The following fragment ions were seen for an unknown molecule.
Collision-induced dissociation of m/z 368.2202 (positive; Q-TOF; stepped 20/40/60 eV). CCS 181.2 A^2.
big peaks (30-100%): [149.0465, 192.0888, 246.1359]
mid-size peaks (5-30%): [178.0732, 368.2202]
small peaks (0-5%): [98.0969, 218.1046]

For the [M+H]+ case the neutral comes to 368.2202 - 1.0073 = 367.2129 Da.
10 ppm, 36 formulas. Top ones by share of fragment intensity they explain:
C16H26FN7O2 -0.8 ppm, 100%
C17H30N5O2P -2.1 ppm, 100%
C19H25N7O +2.4 ppm, 100%
C19H33N3S2 +3.6 ppm, 72%
C16H29N7OS -6.8 ppm, 100%
Candidate C19H25N7O preferred (+2.4 ppm, RDBE 11); candidates such as C16H26FN7O2 achieve the same coverage only with more heteroatom kinds.
Given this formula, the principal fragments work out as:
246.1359 C12H16N5O+, loss of C7H10N2
192.0888 C8H10N5O+, loss of C11H16N2
178.0732 C7H8N5O+, loss of C12H18N2
149.0465 C6H5N4O+, loss of C13H21N3
Product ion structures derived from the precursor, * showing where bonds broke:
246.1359 *C1CCCN(c2nc3c(cnn3C)c(=O)[nH]2)CC1
149.0465 *c1nc2c(cnn2C)c(=O)[nH]1
Conclusion: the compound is CN(Cc1ccccn1)C1CCCN(c2nc3c(cnn3C)c(=O)[nH]2)CC1, formula C19H25N7O.
